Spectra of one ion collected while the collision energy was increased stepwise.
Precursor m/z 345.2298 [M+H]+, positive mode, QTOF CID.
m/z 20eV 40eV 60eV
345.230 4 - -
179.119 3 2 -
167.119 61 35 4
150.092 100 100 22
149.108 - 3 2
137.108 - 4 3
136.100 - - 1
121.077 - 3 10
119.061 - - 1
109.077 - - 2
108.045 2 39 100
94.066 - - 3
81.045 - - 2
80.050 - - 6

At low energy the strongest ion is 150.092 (C9H12NO+), but at high energy 108.045 (C6H6NO+) outgrows it.
Q: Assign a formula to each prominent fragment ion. 167.119 C9H15N2O+; 150.092 C9H12NO+; 108.045 C6H6NO+. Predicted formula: C19H28N4O2. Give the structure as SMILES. CCn1nccc1C1OCCC1CNC(=O)c1ccn(C(C)C)c1C. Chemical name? N-{[(2R,3S)-2-(1-ethyl-1H-pyrazol-5-yl)oxolan-3-yl]methyl}-2-methyl-1-(propan-2-yl)-1H-pyrrole-3-carboxamide.
